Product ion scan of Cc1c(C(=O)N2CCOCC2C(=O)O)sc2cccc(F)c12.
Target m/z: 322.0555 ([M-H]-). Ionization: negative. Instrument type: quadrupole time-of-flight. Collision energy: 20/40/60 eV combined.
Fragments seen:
145.011 4
164.010 4
165.018 100
209.008 19
322.055 4
